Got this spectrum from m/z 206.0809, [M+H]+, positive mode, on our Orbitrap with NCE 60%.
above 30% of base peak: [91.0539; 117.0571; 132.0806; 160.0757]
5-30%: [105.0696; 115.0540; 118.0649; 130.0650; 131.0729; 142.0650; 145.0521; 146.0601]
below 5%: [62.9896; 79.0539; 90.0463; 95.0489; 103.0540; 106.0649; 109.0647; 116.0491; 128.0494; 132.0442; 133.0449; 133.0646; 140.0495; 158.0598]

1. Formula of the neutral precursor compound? C11H11NO3
2. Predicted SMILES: CN1C(=O)CC(C(=O)O)c2ccccc21
